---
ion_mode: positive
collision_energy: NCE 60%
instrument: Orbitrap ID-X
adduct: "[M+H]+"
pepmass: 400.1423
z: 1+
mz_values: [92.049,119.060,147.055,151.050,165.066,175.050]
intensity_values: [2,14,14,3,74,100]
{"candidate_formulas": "C21H22ClN3O3 (+0.1 ppm), C20H14FN9 (-1.5 ppm), C16H25ClF3N3OS (-2.2 ppm), C15H26FNO8S (-3.2 ppm), C14H19ClFN9O2 (+4.0 ppm); 65 CHNOPSFCl formulas within 5 ppm", "formula": "C21H22ClN3O3", "fragments": "175.050 C9H7N2O2+, 147.055 C8H7N2O+, 119.060 C7H7N2+", "smiles": "O=c1[nH]c2ccc(C(=O)NCC3(c4ccccc4Cl)CCOCC3)cc2n1C"}
